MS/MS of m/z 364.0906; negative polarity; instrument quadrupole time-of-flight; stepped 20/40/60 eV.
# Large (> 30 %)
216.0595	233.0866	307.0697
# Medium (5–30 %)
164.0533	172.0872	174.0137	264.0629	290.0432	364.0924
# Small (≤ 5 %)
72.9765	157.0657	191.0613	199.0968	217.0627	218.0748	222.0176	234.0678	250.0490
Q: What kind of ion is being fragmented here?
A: [M-H]-
Q: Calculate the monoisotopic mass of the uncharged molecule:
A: 365.0980
Q: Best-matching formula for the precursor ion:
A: C15H18N5O2S2-
Q: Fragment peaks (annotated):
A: 307.0697 C13H15N4OS2-, 290.0432 C13H12N3OS2-, 264.0629 C12H14N3S2-, 174.0137 C8H4N3S-
Q: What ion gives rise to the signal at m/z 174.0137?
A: C8H4N3S-
Q: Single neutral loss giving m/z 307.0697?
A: C2H3NO
Q: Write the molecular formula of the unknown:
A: C15H19N5O2S2
Q: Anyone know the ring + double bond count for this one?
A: 9
Q: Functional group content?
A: amide, imide, urea, thioether, thiophene, pyrimidine
Q: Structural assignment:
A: CNC(=O)NC(=O)CSc1nc(N)c2c3c(sc2n1)CC(C)CC3
